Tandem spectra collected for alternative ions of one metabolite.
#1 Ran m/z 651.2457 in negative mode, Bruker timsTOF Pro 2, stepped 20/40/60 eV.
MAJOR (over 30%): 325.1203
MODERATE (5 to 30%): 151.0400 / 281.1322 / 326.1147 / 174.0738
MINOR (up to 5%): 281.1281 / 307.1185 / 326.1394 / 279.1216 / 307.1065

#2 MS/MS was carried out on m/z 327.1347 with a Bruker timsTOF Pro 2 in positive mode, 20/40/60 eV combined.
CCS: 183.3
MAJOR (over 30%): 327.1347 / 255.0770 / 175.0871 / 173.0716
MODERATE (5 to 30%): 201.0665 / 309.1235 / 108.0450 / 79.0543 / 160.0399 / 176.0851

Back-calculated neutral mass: 326.1265 from 651.2457 as [2M-H]-; 326.1274 from 327.1347 as [M+H]+.
Q: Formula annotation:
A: C18H18N2O4
Q: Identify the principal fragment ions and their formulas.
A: from the [2M-H]- precursor, 325.1203 C18H17N2O4-; 281.1281 C17H17N2O2-; 151.0400 C8H7O3-
Q: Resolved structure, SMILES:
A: O=C(O)C1CC=CCC1C(=O)Nc1ccc2oc(C3CC3)nc2c1
Q: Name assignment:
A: 6-[(2-cyclopropyl-1,3-benzoxazol-5-yl)carbamoyl]cyclohex-3-ene-1-carboxylic acid
